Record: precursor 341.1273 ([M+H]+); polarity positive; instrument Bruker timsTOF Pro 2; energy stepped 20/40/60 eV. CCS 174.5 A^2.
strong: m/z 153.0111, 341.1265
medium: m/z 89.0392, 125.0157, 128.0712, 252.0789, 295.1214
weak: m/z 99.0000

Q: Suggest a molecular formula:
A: C16H21ClN2O4
Q: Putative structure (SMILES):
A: Cc1ccc(C(=O)N2CCOC(CN(C)CC(=O)O)C2)c(Cl)c1
Q: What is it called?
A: 2-({[4-(2-chloro-4-methylbenzoyl)morpholin-2-yl]methyl}(methyl)amino)acetic acid
